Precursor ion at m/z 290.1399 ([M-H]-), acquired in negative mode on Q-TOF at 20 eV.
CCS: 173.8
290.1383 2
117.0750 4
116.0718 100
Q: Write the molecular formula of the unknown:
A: C16H21NO4
Q: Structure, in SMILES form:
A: CCN(C(=O)Cc1ccc2c(c1)CCCO2)C(C)C(=O)O
